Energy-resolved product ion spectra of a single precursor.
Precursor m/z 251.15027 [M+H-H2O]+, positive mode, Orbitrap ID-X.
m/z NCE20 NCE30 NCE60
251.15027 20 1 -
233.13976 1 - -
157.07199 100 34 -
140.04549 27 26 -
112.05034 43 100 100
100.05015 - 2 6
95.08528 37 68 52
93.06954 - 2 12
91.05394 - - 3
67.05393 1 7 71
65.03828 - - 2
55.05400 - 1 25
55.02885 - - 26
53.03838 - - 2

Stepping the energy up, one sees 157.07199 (C5H9N4O2+) lose its lead to 112.05034 (C4H6N3O+).
Question: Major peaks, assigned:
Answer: 157.07199 C5H9N4O2+, 140.04549 C5H6N3O2+, 112.05034 C4H6N3O+, 95.08528 C7H11+, 93.06954 C7H9+, 67.05393 C5H7+, 55.05400 C4H7+
Question: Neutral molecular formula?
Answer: C12H20N4O3
Question: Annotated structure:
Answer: Cn1cnn(CC(=O)NCC2(O)CCCCC2)c1=O
